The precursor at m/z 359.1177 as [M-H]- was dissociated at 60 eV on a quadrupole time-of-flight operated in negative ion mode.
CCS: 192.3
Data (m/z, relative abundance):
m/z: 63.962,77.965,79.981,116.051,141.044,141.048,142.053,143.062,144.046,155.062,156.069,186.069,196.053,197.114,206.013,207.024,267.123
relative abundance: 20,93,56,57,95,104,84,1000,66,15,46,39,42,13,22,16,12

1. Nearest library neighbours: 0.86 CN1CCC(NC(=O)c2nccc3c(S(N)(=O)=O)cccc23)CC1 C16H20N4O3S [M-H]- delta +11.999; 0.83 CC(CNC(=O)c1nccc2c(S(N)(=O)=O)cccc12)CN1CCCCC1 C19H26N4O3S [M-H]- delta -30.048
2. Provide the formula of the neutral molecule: C17H20N4O3S
3. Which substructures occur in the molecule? amide, tertiary amine, sulfonamide, benzene ring, pyridine, piperazine
4. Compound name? 1-(4-cyclopropylpiperazine-1-carbonyl)isoquinoline-5-sulfonamide
5. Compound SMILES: C1CN(C2CC2)CCN1C(=O)c1nccc2c(S(N)(=O)=O)cccc12
